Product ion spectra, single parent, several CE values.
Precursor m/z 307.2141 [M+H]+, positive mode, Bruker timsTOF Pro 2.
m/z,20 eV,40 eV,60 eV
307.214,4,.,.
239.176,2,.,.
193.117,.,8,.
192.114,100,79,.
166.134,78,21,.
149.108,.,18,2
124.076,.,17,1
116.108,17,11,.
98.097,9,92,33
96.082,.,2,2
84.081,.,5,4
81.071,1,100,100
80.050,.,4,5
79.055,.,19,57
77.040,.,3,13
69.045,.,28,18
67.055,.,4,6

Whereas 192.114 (C10H14N3O+) is the most intense fragment under gentle conditions, 81.071 (C6H9+) prevails under harsh ones.
fragments: 192.114 C10H14N3O+, 166.134 C9H16N3+, 149.108 C9H13N2+, 124.076 C7H10NO+, 116.108 C6H14NO+, 98.097 C6H12N+, 81.071 C6H9+, 79.055 C6H7+
formula: C16H26N4O2
smiles: COC1CCC(NC(=O)NC2CCCCC2n2cccn2)C1
